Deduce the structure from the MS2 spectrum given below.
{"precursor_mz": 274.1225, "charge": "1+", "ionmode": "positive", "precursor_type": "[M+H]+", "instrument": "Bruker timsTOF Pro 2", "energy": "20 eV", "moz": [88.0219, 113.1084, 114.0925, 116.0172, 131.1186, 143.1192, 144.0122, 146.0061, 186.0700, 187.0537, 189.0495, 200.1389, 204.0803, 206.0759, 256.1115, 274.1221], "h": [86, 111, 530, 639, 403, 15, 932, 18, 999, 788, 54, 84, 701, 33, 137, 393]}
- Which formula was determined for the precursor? C11H20N3O3S+
- Elemental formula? C11H19N3O3S
- Structural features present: amide; lactam; thioether
- Best-matching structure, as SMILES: CC(C)C(=O)NCCNC(=O)CN1CSCC1=O
- Give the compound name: 2-methyl-N-{2-[2-(4-oxo-1,3-thiazolidin-3-yl)acetamido]ethyl}propanamide
